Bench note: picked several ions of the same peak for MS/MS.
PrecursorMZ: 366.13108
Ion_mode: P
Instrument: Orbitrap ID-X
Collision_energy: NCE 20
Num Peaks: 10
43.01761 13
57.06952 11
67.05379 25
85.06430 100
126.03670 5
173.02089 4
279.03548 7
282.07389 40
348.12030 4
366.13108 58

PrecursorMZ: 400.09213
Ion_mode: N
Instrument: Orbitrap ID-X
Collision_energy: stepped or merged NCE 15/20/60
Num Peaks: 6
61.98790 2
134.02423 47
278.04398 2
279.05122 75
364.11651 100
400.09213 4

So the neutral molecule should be 365.1238 from 366.13108 as [M+H]+; 365.1227 from 400.09213 as [M+Cl]-.
- So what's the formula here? C19H18F3NO3
- Product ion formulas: from the [M+H]+ precursor, 282.07389 C14H11F3NO2+; 85.06430 C5H9O+; 67.05379 C5H7+; 57.06952 C4H9+; 43.01761 C2H3O+
- What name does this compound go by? N-[4-(tetrahydro-2-furanylmethoxy)phenyl]-3-(trifluoromethyl)benzamide
- Putative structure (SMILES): O=C(Nc1ccc(OCC2CCCO2)cc1)c1cccc(C(F)(F)F)c1
